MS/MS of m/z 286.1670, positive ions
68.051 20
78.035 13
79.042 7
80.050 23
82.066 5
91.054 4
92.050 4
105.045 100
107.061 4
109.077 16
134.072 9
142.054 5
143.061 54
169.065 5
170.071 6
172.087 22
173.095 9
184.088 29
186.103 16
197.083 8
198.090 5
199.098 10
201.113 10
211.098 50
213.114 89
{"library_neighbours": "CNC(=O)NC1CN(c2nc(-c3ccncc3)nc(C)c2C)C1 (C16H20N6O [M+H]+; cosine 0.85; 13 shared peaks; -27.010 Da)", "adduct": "[M+H]+", "formula": "C15H19N5O", "precursor_ion": "C15H20N5O+", "fragments": "213.114 C12H13N4+, 211.098 C12H11N4+, 186.103 C11H12N3+, 184.088 C11H10N3+, 172.087 C10H10N3+, 105.045 C6H5N2+, 80.050 C5H6N+, 68.051 C4H6N+", "smiles": "CNC(=O)CCNc1nc(-c2ccncc2)nc(C)c1C", "name": "3-{[5,6-dimethyl-2-(pyridin-4-yl)pyrimidin-4-yl]amino}-N-methylpropanamide", "instrument": "Bruker timsTOF Pro 2", "collision_energy": "60 eV", "ccs": "173.3"}
